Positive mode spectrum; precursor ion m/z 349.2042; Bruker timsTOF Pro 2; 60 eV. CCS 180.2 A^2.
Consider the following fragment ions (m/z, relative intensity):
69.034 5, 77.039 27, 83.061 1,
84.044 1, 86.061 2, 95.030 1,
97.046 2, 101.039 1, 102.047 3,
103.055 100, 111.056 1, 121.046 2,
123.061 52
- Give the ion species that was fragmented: [M+H]+
- Elemental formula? C18H25FN4O2
- Structure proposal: CC(C)c1noc(CCCNC(=O)N(C)C(C)c2ccccc2F)n1
